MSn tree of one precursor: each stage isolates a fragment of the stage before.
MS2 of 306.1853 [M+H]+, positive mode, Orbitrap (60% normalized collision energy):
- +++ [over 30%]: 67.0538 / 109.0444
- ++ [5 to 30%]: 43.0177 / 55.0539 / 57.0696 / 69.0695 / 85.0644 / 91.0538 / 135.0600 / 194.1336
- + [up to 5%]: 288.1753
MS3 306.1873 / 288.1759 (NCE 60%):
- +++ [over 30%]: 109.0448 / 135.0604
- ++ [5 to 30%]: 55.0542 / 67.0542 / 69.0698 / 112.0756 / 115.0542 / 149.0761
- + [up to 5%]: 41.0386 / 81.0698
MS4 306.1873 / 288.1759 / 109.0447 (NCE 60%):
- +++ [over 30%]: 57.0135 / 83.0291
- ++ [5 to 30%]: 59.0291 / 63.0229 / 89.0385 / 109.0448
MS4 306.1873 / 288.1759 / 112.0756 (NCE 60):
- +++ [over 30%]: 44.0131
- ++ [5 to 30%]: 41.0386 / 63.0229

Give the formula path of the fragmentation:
C18H25FNO2+, minus H2O gives C18H23FNO+, minus C11H17NO gives C7H6F+
C18H25FNO2+, minus H2O gives C18H23FNO+, minus C12H13F gives C6H10NO+
Formula: C18H24FNO2
Smiles: O=C(C1CCOCC1)N1CCCCC(c2ccc(F)cc2)C1
